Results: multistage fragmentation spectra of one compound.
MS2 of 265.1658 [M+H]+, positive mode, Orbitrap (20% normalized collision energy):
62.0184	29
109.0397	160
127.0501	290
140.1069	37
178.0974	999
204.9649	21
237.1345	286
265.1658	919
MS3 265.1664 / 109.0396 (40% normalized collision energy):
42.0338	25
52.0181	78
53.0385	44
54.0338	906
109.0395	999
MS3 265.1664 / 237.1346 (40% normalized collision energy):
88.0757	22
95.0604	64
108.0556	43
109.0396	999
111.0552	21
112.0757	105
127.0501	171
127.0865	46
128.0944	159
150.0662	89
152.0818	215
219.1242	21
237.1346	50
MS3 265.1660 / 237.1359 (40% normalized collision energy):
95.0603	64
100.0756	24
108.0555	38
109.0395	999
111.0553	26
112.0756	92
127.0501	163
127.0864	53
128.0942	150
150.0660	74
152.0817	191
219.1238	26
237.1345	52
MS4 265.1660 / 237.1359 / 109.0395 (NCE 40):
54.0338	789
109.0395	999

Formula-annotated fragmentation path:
C13H21N4O2+, minus C8H16N2O gives C5H5N2O+
C13H21N4O2+, minus C2H4 gives C11H17N4O2+, minus C6H12N2O gives C5H5N2O+
1. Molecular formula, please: C13H20N4O2
2. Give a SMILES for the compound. Cn1ccc(C(=O)N2CCC(N3CCOCC3)C2)n1
